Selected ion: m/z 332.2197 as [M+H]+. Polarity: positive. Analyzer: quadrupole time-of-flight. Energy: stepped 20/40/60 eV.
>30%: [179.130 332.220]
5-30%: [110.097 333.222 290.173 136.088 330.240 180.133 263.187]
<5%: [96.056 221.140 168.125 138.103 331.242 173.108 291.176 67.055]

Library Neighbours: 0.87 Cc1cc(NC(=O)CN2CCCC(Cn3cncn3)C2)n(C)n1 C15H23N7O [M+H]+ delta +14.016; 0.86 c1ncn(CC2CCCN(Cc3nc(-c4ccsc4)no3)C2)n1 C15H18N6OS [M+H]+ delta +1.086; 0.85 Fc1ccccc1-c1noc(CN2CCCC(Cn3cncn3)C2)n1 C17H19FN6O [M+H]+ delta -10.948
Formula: C16H25N7O
Fragments: 290.173 C13H20N7O+; 263.187 C14H23N4O+; 221.140 C11H17N4O+; 179.130 C9H15N4+; 168.125 C7H14N5+; 136.088 C7H10N3+; 110.097 C7H12N+; 96.056 C4H6N3+
Groups: amide; tertiary amine; piperidine; pyrazole
Smiles: CC(C)n1nccc1NC(=O)CN1CCCC(Cn2cncn2)C1
